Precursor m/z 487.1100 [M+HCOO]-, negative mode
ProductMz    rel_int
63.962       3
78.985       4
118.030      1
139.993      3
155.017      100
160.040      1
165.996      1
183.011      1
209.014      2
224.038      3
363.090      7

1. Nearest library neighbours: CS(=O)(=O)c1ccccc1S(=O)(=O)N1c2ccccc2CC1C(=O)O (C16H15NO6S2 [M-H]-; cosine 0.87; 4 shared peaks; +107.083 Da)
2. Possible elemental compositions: C13H19Cl2F3N10 (-1.2 ppm), C12H21F2N8O4PS (+1.3 ppm), C21H19FN4O4S (+1.6 ppm), C19H26Cl2F2O5 (-1.7 ppm), C16H25ClF5O4P (+4.3 ppm); 156 CHNOPSFCl formulas within 5 ppm
3. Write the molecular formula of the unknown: C21H19FN4O4S
4. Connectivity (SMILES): CC1(c2ccc(S(C)(=O)=O)cc2)NC(=O)N(Cc2ccn(-c3ccccc3F)n2)C1=O
5. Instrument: Orbitrap ID-X
6. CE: NCE 60
